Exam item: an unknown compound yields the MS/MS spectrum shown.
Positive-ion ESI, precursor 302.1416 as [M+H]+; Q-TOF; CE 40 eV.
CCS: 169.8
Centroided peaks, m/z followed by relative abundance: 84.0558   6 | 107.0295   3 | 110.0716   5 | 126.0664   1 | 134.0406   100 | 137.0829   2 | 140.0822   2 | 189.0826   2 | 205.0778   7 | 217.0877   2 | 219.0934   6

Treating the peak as [M+H]+ leaves a neutral of 302.1416 - 1.0073 = 301.1343 Da.
Searched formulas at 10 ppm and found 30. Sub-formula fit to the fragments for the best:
C15H16FN5O +1.4 ppm, 100%
C14H23NO4S -1.5 ppm, 98%
C12H17F2N5O2 -2.4 ppm, 98%
C13H21FN3O2P -4.0 ppm, 99%
C10H19N7O2S +7.4 ppm, 98%
Fragment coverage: C15H16FN5O equals C13H21FN3O2P. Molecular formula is C15H16FN5O (+1.4 ppm, RDBE 10).
Fragment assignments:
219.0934 C12H12FN2O+, loss of C3H5N3
205.0778 C11H10FN2O+, loss of C4H7N3
134.0406 C8H5FN+, loss of C7H12N4O
110.0716 C5H8N3+, loss of C10H9FN2O
84.0558 C3H6N3+, loss of C12H11FN2O
Proposed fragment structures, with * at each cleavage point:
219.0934 *C1CN(Cc2ccc(C#N)cc2F)CCO1
205.0778 *CN(CCO*)Cc1ccc(C#N)cc1F
134.0406 *Cc1ccc(C#N)cc1F
110.0716 *CC(*)c1nncn1C
The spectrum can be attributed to 3-fluoro-4-{[2-(4-methyl-4H-1,2,4-triazol-3-yl)morpholin-4-yl]methyl}benzonitrile, C15H16FN5O, Cn1cnnc1C1CN(Cc2ccc(C#N)cc2F)CCO1.
